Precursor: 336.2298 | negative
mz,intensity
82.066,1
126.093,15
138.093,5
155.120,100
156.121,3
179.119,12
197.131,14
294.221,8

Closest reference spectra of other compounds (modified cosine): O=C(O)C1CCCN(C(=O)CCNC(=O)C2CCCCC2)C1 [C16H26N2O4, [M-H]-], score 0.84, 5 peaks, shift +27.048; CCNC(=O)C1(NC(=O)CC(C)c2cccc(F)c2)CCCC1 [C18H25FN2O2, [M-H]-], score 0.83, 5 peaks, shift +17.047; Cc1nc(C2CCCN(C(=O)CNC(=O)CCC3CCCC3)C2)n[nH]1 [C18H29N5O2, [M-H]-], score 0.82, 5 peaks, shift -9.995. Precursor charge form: [M-H]-. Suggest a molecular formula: C18H31N3O3. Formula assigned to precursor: C18H30N3O3-. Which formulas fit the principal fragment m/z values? 294.221 C16H28N3O2-; 197.131 C10H17N2O2-; 179.119 C10H15N2O-; 155.120 C8H15N2O-; 138.093 C8H12NO-; 126.093 C7H12NO-. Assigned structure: CC(=O)NC1(C(=O)NCCC(=O)NC2CCCC2)CCC(C)CC1. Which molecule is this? N-cyclopentyl-3-[(1-acetamido-4-methylcyclohexyl)formamido]propanamide. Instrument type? Bruker timsTOF Pro 2. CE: 40 eV. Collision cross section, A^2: 185.3.
